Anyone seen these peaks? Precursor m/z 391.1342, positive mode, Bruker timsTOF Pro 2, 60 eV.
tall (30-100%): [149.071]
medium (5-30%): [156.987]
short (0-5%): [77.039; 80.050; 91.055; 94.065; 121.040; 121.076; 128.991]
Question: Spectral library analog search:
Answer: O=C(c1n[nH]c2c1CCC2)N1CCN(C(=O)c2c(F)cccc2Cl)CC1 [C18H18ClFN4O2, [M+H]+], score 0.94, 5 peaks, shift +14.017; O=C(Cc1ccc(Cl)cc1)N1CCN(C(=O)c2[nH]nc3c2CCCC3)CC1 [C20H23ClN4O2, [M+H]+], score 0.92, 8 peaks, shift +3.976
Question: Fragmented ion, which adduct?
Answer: [M+H]+
Question: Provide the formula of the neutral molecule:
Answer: C19H20ClFN4O2
Question: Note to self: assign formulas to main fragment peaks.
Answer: 156.987 C7H3ClFO+, 149.071 C8H9N2O+
Question: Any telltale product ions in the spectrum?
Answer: 77.039 = phenyl
Question: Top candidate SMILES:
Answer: O=C(c1ccc(Cl)cc1F)N1CCN(C(=O)c2[nH]nc3c2CCCC3)CC1
